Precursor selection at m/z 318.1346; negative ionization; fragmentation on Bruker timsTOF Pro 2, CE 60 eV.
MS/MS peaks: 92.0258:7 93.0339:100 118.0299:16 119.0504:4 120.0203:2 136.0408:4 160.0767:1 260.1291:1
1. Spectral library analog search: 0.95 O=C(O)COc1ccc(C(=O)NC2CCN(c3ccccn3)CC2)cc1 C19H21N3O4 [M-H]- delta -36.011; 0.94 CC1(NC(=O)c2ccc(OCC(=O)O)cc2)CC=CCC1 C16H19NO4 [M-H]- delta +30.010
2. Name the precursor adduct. [M-H]-
3. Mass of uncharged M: 319.1420
4. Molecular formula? C17H21NO5
5. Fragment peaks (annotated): 136.0408 C7H6NO2-; 119.0504 C8H7O-; 118.0299 C7H4NO-; 93.0339 C6H5O-; 92.0258 C6H4O-
6. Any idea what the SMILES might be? CC1(NC(=O)c2ccc(OCC(=O)O)cc2)CCOC1C1CC1
